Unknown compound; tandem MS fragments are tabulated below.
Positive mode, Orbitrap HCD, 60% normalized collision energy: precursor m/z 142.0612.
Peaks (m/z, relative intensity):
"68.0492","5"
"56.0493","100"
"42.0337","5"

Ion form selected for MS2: [M+H]+
Best-matching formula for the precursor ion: C5H8N3O2+
Predicted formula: C5H7N3O2
In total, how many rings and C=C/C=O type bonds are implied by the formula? 4
Compound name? 1,5-dimethyl-1H-1,2,3-triazole-4-carboxylic acid
Tentative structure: Cc1c(C(=O)O)nnn1C
